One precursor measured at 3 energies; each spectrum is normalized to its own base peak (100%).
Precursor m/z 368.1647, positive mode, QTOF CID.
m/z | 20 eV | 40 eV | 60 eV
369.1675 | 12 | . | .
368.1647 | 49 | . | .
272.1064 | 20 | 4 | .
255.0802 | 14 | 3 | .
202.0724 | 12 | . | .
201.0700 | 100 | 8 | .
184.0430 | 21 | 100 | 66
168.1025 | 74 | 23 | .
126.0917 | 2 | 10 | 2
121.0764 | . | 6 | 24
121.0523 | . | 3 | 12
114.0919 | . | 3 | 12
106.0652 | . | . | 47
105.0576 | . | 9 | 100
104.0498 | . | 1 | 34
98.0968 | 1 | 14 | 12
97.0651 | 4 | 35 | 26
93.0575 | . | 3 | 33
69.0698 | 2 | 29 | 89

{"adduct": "[M+H]+", "fragments": "272.1064 C11H18N3O3S+, 255.0802 C11H15N2O3S+, 184.0430 C8H10NO2S+, 168.1025 C9H14NO2+, 121.0764 C7H9N2+, 121.0523 C7H7NO+, 114.0919 C6H12NO+, 106.0652 C7H8N+", "formula": "C17H25N3O4S", "smiles": "CS(=O)(=O)Nc1ccccc1CNC(=O)CCNC(=O)C1CCCC1"}
